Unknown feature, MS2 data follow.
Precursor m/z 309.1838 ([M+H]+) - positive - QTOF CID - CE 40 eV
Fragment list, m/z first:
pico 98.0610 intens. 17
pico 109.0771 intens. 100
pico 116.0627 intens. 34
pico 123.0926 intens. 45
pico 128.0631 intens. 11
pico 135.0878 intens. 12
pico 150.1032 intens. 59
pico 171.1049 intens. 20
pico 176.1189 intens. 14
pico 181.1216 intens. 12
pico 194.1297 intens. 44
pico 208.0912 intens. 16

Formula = C14H21FN6O
Smiles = Cc1n[nH]c(C)c1C1COCCN1Cc1ncnn1CCF
